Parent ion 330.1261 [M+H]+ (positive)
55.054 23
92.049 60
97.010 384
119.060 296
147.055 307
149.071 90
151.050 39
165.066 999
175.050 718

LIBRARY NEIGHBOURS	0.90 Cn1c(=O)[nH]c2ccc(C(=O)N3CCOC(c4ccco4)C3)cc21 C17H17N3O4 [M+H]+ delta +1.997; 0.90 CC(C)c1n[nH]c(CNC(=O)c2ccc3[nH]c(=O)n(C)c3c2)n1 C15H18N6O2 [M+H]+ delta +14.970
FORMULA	C17H19N3O2S
PRECURSOR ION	C17H20N3O2S+
SMILES	CC(CNC(=O)c1ccc2[nH]c(=O)n(C)c2c1)Cc1cccs1
INSTRUMENT	Orbitrap ID-X
COLLISION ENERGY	NCE 60
